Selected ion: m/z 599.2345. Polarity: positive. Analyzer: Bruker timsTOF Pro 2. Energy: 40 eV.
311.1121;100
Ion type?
[2M+Na]+
Formula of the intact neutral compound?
C14H16N4O3
